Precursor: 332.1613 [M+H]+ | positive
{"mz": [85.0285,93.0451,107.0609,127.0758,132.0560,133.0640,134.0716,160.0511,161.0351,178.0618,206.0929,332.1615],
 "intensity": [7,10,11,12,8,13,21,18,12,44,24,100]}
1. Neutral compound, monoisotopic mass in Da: 331.1532
2. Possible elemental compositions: C17H21N3O4 (+2.5 ppm), C12H19F2N7O2 (-8.5 ppm), C11H26ClN3O6 (+9.1 ppm); 44 CHNOPSFCl formulas within 10 ppm
3. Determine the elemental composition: C17H21N3O4
4. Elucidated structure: n12ccc(NC(=O)CCC3CCCO3)cc1c(C(=O)OCC)cn2
5. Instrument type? Bruker timsTOF Pro 2
6. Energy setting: stepped 20/40/60 eV
7. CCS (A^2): 182.4
